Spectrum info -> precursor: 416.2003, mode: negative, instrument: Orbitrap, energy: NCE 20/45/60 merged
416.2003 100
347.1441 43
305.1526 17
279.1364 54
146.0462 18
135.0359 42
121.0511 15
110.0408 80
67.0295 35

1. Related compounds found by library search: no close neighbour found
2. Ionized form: [M-H]-
3. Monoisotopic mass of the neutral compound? 417.2077
4. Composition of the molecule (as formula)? C23H24FN7
5. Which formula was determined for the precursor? C23H23FN7-
6. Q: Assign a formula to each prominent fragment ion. 305.1526 C17H17N6-, 279.1364 C15H15N6-, 110.0408 C6H5FN-
7. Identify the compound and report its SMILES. Cn1ncc2c(NCc3ccccc3)nc(N3CCN(c4ccc(F)cc4)CC3)nc21
